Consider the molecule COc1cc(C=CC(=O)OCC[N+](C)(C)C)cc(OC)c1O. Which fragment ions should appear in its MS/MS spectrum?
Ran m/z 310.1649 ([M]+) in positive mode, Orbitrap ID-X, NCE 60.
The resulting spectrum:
91.0541|352;115.0543|54;117.0700|26;119.0491|700;136.0520|34;146.0363|32;147.0441|732;151.0390|43;162.0312|32;163.0390|48;164.0468|121;175.0392|1000;179.0705|73;190.0621|26;191.0340|29;207.0655|312;235.0605|42;236.0685|27;251.0917|239
